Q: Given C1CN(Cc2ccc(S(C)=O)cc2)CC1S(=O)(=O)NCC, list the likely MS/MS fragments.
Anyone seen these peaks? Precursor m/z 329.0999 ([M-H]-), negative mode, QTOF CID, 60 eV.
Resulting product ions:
206.063:4[C11H12NOS-] 174.091:38 165.024:87[C8H7NOS-] 164.051:3 164.017:100[C8H6NOS-] 150.001:14[C7H4NOS-] 143.051:3 138.014:6[C7H6OS-] 137.006:9[C7H5OS-] 133.053:56 132.044:4 131.051:3 131.039:7 123.999:3[C6H4OS-] 120.046:6 118.029:44 108.013:26[C2H6NO2S-] 107.047:3 64.971:29[HO2S-] 63.963:28[O2S-]
Collision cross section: 182.2
